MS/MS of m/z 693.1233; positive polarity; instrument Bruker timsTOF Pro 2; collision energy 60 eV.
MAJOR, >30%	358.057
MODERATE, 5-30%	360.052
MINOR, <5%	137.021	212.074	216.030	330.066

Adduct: [2M+Na]+
Formula: C15H14ClN3O4
Smiles: O=C(O)C1CCC(C(=O)Nc2ccn(-c3ccc(Cl)cc3)n2)O1
